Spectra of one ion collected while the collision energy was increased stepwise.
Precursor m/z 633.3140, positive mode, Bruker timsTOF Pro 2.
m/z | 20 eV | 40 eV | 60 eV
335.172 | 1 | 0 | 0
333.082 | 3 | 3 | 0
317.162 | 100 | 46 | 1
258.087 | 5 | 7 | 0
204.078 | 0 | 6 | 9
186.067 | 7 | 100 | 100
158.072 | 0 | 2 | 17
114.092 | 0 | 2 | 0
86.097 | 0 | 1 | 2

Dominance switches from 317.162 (C16H21N4O3+) to 186.067 (C10H8N3O+) across the collision energy range.
In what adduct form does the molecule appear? [2M+H]+
Write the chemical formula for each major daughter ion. 317.162 C16H21N4O3+; 186.067 C10H8N3O+; 158.072 C9H8N3+
Deduce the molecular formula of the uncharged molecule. C16H20N4O3
Annotated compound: 1-[(propan-2-yl)carbamoyl]ethyl 3-(5-methyl-1H-1,2,4-triazol-3-yl)benzoate
Structure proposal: Cc1nc(-c2cccc(C(=O)OC(C)C(=O)NC(C)C)c2)n[nH]1
